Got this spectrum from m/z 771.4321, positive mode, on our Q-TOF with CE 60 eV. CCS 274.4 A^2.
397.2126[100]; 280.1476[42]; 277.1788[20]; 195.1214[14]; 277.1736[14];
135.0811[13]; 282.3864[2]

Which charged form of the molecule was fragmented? [2M+Na]+
State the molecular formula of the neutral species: C21H30N2O4
Number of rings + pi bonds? 8
Structural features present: urea; benzene ring
Canonical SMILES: CCOc1ccc(C2CC2NC(=O)N2CCOC3(CCOCC3)CC2)cc1
Any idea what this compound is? N-[(1R,2S)-2-(4-ethoxyphenyl)cyclopropyl]-3,7-dioxa-10-azaspiro[5.6]dodecane-10-carboxamide
